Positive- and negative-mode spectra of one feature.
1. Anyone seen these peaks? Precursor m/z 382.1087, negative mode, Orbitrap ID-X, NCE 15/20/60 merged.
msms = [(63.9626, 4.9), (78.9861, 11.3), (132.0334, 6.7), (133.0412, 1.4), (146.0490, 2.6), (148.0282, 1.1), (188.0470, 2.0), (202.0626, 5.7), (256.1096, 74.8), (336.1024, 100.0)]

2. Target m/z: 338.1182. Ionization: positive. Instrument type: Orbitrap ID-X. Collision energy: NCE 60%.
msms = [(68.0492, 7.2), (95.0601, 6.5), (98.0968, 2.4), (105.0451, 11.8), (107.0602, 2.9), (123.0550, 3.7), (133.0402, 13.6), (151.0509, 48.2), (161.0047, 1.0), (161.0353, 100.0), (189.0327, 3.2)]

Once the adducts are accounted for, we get 337.1105 from 382.1087 as [M+HCOO]-; 337.1109 from 338.1182 as [M+H]+.
1. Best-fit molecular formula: C15H19N3O4S
2. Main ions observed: from the [M+HCOO]- precursor, 336.1024 C15H18N3O4S-; 256.1096 C14H14N3O2-; 202.0626 C10H8N3O2-; 132.0334 C7H4N2O-; 78.9861 CH3O2S-
3. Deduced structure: CS(=O)(=O)C1CCCN(C(=O)c2ccc3[nH]c(=O)[nH]c3c2)CC1
